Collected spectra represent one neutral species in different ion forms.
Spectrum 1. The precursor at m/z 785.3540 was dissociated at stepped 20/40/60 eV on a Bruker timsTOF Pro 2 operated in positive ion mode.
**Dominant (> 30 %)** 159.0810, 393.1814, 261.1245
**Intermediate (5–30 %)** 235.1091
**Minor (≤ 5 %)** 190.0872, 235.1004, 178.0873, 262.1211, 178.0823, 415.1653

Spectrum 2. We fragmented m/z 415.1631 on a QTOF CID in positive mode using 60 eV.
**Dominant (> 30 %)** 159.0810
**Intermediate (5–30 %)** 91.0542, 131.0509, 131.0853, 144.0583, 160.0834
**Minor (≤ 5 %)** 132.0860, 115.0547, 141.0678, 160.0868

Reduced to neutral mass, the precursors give 392.1734 from 785.3540 as [2M+H]+, 392.1739 from 415.1631 as [M+Na]+.
- What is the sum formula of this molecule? C23H24N2O4
- What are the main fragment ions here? from the [2M+H]+ precursor, 393.1814 C23H25N2O4+, 261.1245 C14H17N2O3+, 235.1091 C12H15N2O3+, 159.0810 C11H11O+
- Deduced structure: c1(C(C)NC(=O)COc2ccc(N3CCCC3=O)cc2)oc2ccccc2c1C
